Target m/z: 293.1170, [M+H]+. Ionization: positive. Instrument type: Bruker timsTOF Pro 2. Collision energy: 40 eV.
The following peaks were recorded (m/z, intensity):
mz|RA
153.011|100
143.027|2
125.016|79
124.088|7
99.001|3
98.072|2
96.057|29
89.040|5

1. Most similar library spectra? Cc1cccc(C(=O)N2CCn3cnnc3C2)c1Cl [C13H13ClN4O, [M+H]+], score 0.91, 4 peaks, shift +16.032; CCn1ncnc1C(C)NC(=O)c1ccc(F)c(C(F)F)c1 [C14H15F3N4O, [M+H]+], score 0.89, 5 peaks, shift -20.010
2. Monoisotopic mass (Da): 292.1091
3. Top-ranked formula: C14H17ClN4O
4. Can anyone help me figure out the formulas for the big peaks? 153.011 C8H6ClO+; 125.016 C7H6Cl+; 124.088 C6H10N3+; 96.057 C4H6N3+; 89.040 C7H5+
5. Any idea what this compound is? 3-chloro-N-[1-(1-ethyl-1H-1,2,4-triazol-5-yl)ethyl]-5-methylbenzamide
6. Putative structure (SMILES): CCn1ncnc1C(C)NC(=O)c1cc(C)cc(Cl)c1
